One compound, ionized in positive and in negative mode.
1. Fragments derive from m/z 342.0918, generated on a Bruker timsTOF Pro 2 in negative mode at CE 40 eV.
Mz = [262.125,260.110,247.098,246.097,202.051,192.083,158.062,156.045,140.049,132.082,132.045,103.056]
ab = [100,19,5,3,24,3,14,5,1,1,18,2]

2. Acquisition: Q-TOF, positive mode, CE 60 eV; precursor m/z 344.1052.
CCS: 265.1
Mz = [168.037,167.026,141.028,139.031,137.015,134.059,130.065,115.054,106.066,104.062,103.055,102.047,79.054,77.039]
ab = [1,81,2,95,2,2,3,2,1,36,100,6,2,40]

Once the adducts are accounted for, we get 343.0991 from 342.0918 as [M-H]-, 343.0979 from 344.1052 as [M+H]+.
Question: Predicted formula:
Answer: C19H18ClNO3
Question: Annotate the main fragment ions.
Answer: from the [M+H]+ precursor, 167.026 C9H8ClO+, 139.031 C8H8Cl+, 104.062 C8H8+, 103.055 C8H7+, 77.039 C6H5+
Question: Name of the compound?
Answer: rac-(1R,2R)-2-[4-(2-chloro-4,5-dimethylbenzamido)phenyl]cyclopropane-1-carboxylic acid
Question: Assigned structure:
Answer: c1cc(NC(=O)c2cc(C)c(C)cc2Cl)ccc1C1CC1C(=O)O
